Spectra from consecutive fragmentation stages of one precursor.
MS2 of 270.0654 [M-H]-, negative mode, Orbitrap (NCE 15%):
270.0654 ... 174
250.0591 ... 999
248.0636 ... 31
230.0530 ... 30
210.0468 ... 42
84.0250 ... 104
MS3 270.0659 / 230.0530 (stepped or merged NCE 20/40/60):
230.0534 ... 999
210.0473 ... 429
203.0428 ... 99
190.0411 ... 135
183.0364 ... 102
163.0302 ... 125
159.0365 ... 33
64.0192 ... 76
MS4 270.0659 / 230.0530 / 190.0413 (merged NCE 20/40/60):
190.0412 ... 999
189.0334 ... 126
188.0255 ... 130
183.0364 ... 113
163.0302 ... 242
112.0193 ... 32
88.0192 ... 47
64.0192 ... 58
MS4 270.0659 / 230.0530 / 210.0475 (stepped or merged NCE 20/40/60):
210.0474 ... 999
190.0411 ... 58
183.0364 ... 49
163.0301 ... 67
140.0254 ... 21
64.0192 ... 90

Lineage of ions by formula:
C12H8F4N3-, minus F2H2 gives C12H6F2N3-, minus F2H2 gives C12H4N3-
C12H8F4N3-, minus F2H2 gives C12H6F2N3-, minus FH gives C12H5FN3-
formula	C12H9F4N3
smiles	Fc1ccc2ncnc(NC3CC3C(F)(F)F)c2c1
